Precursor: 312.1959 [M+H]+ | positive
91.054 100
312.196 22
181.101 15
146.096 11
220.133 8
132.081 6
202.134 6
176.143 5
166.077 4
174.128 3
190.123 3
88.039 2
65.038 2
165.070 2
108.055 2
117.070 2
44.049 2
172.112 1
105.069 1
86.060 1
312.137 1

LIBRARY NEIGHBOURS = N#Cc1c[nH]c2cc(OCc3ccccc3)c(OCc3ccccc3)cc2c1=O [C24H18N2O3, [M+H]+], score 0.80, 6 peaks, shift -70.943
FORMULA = C20H25NO2
FRAGMENTS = 220.133 C13H18NO2+; 181.101 C14H13+; 176.143 C12H18N+; 174.128 C12H16N+; 146.096 C10H12N+; 132.081 C9H10N+; 91.054 C7H7+
NEUTRAL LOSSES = C7H8 (toluene) to 220.133
SMILES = CC(C)CC(C(=O)O)N(Cc1ccccc1)Cc1ccccc1
NAME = N,N-dibenzylleucine
INSTRUMENT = Orbitrap ID-X
COLLISION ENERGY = stepped or merged NCE 20/30/45/60
